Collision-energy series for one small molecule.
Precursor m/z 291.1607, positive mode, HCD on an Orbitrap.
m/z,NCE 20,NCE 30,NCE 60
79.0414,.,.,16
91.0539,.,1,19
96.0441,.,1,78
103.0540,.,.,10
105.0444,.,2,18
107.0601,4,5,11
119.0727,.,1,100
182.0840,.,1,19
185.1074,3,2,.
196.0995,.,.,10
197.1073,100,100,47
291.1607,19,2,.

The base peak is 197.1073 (C13H13N2+) when the collision energy is low and 119.0727 (C8H9N+) when it is high.
ADDUCT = [M+H]+
FRAGMENTS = 197.1073 C13H13N2+; 196.0995 C13H12N2+; 182.0840 C12H10N2+; 119.0727 C8H9N+; 107.0601 C6H7N2+; 105.0444 C6H5N2+; 103.0540 C8H7+; 91.0539 C7H7+
FORMULA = C18H18N4
CLASS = Benzenoids > Benzene and substituted derivatives > Benzylamines
SMILES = c1ccc(NCc2ccc(CNc3ccccn3)cc2)nc1
